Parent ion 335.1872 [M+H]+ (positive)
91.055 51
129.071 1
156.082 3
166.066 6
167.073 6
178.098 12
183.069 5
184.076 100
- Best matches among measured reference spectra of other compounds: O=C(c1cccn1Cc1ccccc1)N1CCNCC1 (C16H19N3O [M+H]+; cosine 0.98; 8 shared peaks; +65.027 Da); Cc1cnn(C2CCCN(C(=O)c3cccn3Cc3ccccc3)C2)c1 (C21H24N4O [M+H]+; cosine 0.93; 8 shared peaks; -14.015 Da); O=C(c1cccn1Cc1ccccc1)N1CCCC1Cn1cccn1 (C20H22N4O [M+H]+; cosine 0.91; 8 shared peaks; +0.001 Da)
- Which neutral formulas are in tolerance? C14H27ClF4N2 (+0.1 ppm), C20H22N4O (+1.7 ppm), C16H30O5S (-4.4 ppm); 33 CHNOPSFCl formulas within 10 ppm
- Which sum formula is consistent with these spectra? C20H22N4O
- Determine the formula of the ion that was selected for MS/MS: C20H23N4O+
- Assign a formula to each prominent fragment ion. 184.076 C12H10NO+; 183.069 C10H7N4+; 178.098 C9H12N3O+; 167.073 C12H9N+; 166.066 C12H8N+; 91.055 C7H7+
- Propose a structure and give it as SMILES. O=C(c1cccn1Cc1ccccc1)N1CCCC(n2cccn2)C1
- Which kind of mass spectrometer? Bruker timsTOF Pro 2
- Which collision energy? 40 eV
- CCS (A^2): 169.4
